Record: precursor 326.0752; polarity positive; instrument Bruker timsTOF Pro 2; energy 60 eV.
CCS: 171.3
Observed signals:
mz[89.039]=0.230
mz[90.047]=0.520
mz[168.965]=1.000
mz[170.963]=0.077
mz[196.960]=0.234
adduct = [M+H]+
formula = C15H20BrNO2
groups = amide, alcohol, benzene ring, piperidine, aryl bromide
smiles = Cc1cc(Br)cc(C(=O)N2CCC(C)(CO)CC2)c1
name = [1-(3-bromo-5-methylbenzoyl)-4-methylpiperidin-4-yl]methanol
